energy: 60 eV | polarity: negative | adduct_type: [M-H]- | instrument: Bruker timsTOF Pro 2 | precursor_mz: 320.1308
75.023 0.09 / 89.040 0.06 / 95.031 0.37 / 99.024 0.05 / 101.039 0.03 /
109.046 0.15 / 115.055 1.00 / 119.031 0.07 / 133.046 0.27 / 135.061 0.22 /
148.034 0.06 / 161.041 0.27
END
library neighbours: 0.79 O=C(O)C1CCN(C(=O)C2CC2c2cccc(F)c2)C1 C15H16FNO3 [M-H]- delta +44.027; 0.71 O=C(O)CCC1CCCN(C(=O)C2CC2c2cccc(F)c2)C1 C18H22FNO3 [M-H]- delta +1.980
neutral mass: 321.1376
candidate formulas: C9H22ClF2N5O3 (+0.5 ppm), C10H20FN7O2S (-0.8 ppm), C17H20FNO4 (+1.4 ppm), C20H19NO3 (+4.9 ppm), C8H19F4N7S (+6.8 ppm); 37 CHNOPSFCl formulas within 10 ppm
formula: C17H20FNO4
smiles: O=C(O)CN(C(=O)C1CC1c1cccc(F)c1)C1CCOCC1
